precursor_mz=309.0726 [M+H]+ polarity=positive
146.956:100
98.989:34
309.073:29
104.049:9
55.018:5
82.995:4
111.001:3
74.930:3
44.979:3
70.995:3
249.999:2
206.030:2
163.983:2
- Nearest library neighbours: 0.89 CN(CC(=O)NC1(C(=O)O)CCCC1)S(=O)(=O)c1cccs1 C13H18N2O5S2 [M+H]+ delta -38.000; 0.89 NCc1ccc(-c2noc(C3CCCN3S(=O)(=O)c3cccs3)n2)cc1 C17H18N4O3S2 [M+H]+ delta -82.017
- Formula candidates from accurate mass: C14H16N2O2S2 (0.0 ppm), C10H19ClF2O4S (-2.4 ppm), C12H17ClO7 (-3.1 ppm), C9H17ClF3N2O2P (-4.9 ppm); 37 CHNOPSFCl formulas within 5 ppm
- Deduce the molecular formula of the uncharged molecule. C14H16N2O2S2
- Connectivity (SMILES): CCCN=C(NS(=O)(=O)c1cccs1)c1ccccc1
- Instrument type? Orbitrap ID-X
- Energy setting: stepped or merged NCE 20/30/60
